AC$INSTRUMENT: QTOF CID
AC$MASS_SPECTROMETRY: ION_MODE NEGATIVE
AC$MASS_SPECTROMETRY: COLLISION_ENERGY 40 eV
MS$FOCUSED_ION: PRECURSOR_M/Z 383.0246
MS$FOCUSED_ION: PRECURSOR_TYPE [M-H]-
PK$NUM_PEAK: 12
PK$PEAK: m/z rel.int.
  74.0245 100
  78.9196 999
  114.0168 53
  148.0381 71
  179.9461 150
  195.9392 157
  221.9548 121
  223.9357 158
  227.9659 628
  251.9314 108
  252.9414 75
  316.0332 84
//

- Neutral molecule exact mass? 384.0321
- Elemental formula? C15H17BrN2O5
- Which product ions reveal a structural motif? 78.9196 = bromide
- Functional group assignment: ester, amide, methoxy, benzene ring, aryl bromide
- Identify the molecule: methyl 2-{2-[(1-acetylazetidin-3-yl)oxy]acetamido}-4-bromobenzoate
- Best-matching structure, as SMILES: COC(=O)c1ccc(Br)cc1NC(=O)COC1CN(C(C)=O)C1
